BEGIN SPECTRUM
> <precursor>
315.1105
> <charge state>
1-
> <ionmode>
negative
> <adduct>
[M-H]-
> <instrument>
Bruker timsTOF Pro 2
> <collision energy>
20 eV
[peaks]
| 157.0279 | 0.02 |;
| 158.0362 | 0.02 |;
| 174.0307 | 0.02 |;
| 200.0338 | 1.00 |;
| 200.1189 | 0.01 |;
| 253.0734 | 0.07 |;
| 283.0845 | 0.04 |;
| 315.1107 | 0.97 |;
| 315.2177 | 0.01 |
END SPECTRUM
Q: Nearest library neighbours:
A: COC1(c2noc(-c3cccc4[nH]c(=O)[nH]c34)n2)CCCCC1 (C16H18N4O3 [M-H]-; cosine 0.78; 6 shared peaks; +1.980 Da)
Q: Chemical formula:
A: C15H16N4O4
Q: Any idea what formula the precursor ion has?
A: C15H15N4O4-
Q: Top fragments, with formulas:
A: 283.0845 C14H11N4O3-; 253.0734 C13H9N4O2-
Q: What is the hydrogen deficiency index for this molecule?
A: 10
Q: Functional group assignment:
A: methoxy, benzene ring, imidazole
Q: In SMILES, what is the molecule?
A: COC1(c2noc(-c3cccc4[nH]c(=O)[nH]c34)n2)CCOCC1
